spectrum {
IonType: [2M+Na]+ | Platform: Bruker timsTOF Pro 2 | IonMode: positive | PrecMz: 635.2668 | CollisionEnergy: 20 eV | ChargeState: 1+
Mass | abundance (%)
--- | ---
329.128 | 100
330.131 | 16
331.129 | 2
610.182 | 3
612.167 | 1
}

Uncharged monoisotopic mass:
306.1380
Which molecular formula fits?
C16H19FN2O3
